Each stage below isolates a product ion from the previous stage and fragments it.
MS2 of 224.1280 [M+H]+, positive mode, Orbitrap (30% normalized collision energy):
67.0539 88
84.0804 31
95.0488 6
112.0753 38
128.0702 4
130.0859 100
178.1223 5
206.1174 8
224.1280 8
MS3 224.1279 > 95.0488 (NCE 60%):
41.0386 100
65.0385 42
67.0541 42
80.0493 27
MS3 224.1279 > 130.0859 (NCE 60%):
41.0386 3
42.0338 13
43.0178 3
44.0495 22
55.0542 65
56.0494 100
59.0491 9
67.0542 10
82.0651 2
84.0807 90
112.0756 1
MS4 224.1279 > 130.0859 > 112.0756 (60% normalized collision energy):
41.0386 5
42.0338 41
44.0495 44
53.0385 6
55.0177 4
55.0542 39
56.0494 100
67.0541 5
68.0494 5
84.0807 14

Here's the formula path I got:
C12H18NO3+ -(C6H11NO2)-> C6H7O+
C12H18NO3+ -(C6H6O)-> C6H12NO2+ -(H2O)-> C6H10NO+
formula	C12H17NO3
smiles	O=C(O)C1CCCN(C(=O)C2CC=CC2)C1
